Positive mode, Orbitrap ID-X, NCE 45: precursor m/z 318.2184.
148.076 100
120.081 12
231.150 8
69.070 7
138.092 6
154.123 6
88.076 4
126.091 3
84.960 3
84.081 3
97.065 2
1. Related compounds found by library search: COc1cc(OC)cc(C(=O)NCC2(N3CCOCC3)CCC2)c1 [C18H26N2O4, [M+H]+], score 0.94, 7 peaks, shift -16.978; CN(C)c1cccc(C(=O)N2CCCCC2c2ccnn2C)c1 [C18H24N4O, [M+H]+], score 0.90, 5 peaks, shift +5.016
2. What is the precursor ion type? [M+H]+
3. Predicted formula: C18H27N3O2
4. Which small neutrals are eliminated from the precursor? C4H9NO (morpholine) to 231.150
5. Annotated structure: CN(C)c1cccc(C(=O)NCC2(N3CCOCC3)CCC2)c1
